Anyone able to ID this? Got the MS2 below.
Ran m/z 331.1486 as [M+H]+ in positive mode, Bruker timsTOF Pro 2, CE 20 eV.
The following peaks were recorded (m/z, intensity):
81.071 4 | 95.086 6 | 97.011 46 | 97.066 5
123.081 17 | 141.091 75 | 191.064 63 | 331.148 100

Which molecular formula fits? C18H22N2O2S. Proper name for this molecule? 3-(oxan-2-yl)-N-(pyridin-3-yl)-N-[(thiophen-3-yl)methyl]propanamide. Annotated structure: O=C(CCC1CCCCO1)N(Cc1ccsc1)c1cccnc1.
